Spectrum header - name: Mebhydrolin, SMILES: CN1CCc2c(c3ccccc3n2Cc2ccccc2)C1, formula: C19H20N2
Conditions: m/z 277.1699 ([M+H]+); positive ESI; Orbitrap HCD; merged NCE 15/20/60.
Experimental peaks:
ion at 44.0494, 13 C2H6N+
ion at 91.0540, 100 C7H7+
ion at 234.1279, 87 C17H16N+
ion at 277.1704, 3 C19H21N2+
